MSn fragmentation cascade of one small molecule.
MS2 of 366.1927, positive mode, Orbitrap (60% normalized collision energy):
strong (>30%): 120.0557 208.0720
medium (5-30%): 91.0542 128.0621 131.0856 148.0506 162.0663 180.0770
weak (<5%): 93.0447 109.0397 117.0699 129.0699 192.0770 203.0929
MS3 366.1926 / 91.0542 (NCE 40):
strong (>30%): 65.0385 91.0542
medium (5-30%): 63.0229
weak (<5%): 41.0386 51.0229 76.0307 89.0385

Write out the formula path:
C20H24N5O2+, minus C13H17N5O2 gives C7H7+
- Determine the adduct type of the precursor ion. [M+H]+
- What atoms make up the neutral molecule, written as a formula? C20H23N5O2
- Translate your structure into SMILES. Cc1oc(-c2cnn(C)c2)nc1C(=O)N1CC(CN)C(c2ccccc2)C1
